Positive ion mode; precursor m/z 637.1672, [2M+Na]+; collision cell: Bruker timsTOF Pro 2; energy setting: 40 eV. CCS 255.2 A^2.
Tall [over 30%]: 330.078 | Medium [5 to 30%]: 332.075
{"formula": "C15H15ClFN3O", "fragments": "330.078 C15H15ClFN3NaO+"}
